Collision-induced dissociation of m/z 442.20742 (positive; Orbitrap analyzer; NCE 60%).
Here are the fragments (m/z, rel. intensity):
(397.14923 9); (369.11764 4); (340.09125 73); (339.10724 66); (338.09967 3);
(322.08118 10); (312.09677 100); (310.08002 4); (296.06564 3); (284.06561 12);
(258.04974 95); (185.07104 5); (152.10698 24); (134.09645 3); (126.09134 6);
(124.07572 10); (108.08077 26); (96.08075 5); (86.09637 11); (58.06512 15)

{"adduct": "[M+H]+", "neutral_mass": "441.1999", "precursor_ion": "C23H29FN5OS+", "formula": "C23H28FN5OS", "rdbe": "12", "groups": "amide, tertiary amine, aniline nitrogen, benzene ring, pyridine, piperidine, thiazole", "smiles": "CN(C)CCCNC(=O)C1CCN(c2nc3ccc(-c4ccccc4F)nc3s2)CC1", "name": "N-[3-(DIMETHYLAMINO)PROPYL]-1-[5-(2-FLUOROPHENYL)-[1,3]THIAZOLO[5,4-B]PYRIDIN-2-YL]PIPERIDINE-4-CARBOXAMIDE"}
